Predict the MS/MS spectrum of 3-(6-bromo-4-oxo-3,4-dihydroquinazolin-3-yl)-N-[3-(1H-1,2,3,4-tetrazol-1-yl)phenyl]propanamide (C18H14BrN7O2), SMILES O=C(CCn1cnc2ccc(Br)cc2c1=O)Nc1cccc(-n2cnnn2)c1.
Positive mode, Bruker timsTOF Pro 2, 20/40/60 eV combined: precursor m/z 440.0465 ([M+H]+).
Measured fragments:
Product m/z	intensity [%]
90.0340	13
93.0576	5
117.0452	18
132.0561	12
134.0719	25
146.0479	5
146.0721	9
160.0510	15
170.0718	15
188.0826	51
224.9661	100
278.9765	53
412.0391	7
CCS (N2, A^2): 188.3
